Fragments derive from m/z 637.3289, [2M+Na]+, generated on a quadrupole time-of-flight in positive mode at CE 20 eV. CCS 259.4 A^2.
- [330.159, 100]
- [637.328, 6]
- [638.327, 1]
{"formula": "C16H22FN3O2"}
